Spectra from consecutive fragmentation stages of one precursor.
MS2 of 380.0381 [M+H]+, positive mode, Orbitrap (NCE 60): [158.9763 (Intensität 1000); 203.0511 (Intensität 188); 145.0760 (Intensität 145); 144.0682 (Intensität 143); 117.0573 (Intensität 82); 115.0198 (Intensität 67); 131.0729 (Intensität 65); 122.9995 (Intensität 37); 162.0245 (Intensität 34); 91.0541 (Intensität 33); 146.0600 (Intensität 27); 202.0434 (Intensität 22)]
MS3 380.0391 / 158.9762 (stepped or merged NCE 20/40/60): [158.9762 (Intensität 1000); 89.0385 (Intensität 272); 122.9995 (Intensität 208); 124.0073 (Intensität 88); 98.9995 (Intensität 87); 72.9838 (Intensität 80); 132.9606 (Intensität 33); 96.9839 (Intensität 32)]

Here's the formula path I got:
C17H16Cl2N3OS+, minus C10H11N3OS gives C7H5Cl2+
FORMULA	C17H15Cl2N3OS
SMILES	Cn1c(SCc2c(Cl)cccc2Cl)nnc1C(O)c1ccccc1
